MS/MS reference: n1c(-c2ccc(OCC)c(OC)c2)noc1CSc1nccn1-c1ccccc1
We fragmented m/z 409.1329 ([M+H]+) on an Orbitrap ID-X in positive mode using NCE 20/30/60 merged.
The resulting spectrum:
Tall [over 30%]: 130.0651	217.0432
Medium [5 to 30%]: 71.9901	156.0681	175.0326	189.0481
Short [up to 5%]: 103.0542	117.0573	409.1333
